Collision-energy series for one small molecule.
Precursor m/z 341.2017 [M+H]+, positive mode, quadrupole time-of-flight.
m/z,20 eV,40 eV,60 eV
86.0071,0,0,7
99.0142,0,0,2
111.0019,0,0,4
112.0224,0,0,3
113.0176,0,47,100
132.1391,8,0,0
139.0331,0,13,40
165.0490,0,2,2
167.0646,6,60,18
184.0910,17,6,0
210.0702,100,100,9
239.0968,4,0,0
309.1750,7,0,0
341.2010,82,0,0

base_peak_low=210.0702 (C9H12N3OS+); base_peak_high=113.0176 (C4H5N2S+)
{"fragments": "210.0702 C9H12N3OS+, 184.0910 C8H14N3S+, 167.0646 C8H11N2S+, 139.0331 C6H7N2S+, 113.0176 C4H5N2S+", "formula": "C16H28N4O2S", "smiles": "s1ccnc1N1CCC(NC(=O)NCC(OC)C(C)(C)C)CC1"}
